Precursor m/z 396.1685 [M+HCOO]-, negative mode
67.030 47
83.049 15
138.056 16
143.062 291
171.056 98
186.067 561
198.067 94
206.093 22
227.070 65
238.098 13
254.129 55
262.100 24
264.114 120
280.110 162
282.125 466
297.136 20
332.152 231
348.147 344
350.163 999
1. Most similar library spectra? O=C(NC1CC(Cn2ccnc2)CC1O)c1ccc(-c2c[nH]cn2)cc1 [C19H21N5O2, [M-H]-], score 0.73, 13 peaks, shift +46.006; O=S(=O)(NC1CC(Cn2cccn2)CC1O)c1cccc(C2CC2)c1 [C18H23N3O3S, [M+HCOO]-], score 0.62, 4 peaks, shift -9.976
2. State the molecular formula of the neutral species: C19H21N5O2
3. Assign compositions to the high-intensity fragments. 350.163 C19H20N5O2-, 332.152 C19H18N5O-, 282.125 C16H16N3O2-, 264.114 C16H14N3O-, 198.067 C11H8N3O-, 186.067 C10H8N3O-, 171.056 C10H7N2O-, 143.062 C9H7N2-
4. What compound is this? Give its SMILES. O=C(NC1CC(Cn2cccn2)CC1O)c1cccc(-c2ccn[nH]2)c1
5. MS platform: Bruker timsTOF Pro 2
6. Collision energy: 40 eV
7. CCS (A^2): 195.4
